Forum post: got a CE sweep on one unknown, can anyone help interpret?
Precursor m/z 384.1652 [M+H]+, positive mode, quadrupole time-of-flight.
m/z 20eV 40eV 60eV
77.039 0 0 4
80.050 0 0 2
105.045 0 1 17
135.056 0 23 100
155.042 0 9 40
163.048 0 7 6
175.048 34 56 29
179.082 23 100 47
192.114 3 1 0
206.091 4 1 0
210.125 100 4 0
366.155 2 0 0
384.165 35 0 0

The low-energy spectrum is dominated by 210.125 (C10H16N3O2+), the high-energy spectrum by 135.056 (C7H7N2O+).
formula: C17H20F3N5O2
smiles: CC1Cc2c(C(=O)N(C)CCc3nccc(C(F)(F)F)n3)n[nH]c2C(C)O1
